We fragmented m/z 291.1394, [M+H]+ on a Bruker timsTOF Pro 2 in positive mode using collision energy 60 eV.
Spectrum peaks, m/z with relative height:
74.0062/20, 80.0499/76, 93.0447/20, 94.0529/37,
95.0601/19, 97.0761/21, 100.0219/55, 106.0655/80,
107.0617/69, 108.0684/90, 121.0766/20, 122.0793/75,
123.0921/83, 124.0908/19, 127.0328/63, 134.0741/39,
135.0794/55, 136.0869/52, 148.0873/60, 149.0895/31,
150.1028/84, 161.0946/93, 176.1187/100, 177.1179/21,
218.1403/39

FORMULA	C13H18N6S
SMILES	n1cnc(N2CCN(c3nc(C)ns3)CC2)cc1CC
NAME	4-ethyl-6-[4-(3-methyl-1,2,4-thiadiazol-5-yl)piperazin-1-yl]pyrimidine
